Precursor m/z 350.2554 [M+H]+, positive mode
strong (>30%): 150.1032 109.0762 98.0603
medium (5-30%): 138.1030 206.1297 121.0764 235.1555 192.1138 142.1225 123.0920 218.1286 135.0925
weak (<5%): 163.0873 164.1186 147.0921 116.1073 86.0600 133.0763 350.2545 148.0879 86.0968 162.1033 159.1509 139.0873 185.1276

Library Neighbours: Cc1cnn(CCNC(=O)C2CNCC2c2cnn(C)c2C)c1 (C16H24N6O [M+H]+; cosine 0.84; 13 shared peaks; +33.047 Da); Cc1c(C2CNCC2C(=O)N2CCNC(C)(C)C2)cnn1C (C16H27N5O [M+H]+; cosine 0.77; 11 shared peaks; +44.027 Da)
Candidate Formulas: C18H31N5O2 (+1.0 ppm), C15H32FN5O3 (-2.3 ppm), C17H35NO6 (+4.8 ppm), C18H36FNO2S (+8.7 ppm); 11 CHNOPSFCl formulas within 10 ppm
Formula: C18H31N5O2
Precursor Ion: C18H32N5O2+
Fragments: 235.1555 C12H19N4O+, 206.1297 C11H16N3O+, 192.1138 C10H14N3O+, 150.1032 C8H12N3+, 138.1030 C7H12N3+, 121.0764 C7H9N2+, 109.0762 C6H9N2+, 98.0603 C5H8NO+
Smiles: Cc1c(C2CNCC2C(=O)NCCN2CCOC(C)(C)C2)cnn1C
Instrument: Bruker timsTOF Pro 2
Collision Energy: 40 eV
Ccs: 189.9
